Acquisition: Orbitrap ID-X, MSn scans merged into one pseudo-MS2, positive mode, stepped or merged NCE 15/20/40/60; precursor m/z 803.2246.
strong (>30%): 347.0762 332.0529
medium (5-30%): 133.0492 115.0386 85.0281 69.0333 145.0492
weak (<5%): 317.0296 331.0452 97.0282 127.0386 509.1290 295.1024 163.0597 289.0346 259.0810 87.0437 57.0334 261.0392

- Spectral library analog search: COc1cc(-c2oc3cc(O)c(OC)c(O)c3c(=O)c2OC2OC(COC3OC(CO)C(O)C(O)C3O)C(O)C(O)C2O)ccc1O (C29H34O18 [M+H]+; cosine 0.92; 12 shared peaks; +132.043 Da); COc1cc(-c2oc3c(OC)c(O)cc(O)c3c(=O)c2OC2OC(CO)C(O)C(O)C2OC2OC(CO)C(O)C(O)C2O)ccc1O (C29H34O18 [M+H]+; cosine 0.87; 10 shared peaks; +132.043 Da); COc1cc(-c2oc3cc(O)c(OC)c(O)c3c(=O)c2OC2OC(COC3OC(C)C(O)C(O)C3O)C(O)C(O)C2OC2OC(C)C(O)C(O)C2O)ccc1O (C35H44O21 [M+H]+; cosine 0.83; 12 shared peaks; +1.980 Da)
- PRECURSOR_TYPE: [M+H]+
- What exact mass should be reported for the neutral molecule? 802.2168
- Chemical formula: C34H42O22
- Formula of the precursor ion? C34H43O22+
- Chemical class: Phenylpropanoids and polyketides > Flavonoids > Flavonoid glycosides
- Biosynthetic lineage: Shikimates and Phenylpropanoids; Flavonoids; Flavonols
- Predicted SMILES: COc1cc(-c2oc3cc(O)c(OC)c(O)c3c(=O)c2OC2OC(COC3OC(CO)C(O)C(O)C3O)C(O)C(O)C2OC2OCC(O)(CO)C2O)ccc1O
- Compound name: 3-O-[b-D-Apiofuranosyl-(1-2)-[b-D-glucopyranosyl-(
- Which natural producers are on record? Spinacia oleracea
